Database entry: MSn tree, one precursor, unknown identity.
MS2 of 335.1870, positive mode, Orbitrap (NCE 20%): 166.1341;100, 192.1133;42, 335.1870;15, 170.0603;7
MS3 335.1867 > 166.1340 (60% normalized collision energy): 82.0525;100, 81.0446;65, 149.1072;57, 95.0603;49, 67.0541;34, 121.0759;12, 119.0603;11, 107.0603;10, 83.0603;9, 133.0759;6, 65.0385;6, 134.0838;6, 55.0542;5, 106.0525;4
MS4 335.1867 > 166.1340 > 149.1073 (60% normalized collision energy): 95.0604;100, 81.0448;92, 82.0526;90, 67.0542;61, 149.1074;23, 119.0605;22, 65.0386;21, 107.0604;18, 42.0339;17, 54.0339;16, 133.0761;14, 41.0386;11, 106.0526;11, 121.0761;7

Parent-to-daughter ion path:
C20H23N4O+ -(C11H7NO)-> C9H16N3+ -(H3N)-> C9H13N2+
Which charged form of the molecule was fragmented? [M+H]+. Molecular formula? C20H22N4O. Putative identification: 4-[(1H-imidazol-2-yl)methyl]-1-(5-phenyl-1H-pyrrole-2-carbonyl)piperidine. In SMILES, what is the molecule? C1CN(C(=O)c2ccc(-c3ccccc3)[nH]2)CCC1Cc1ncc[nH]1.
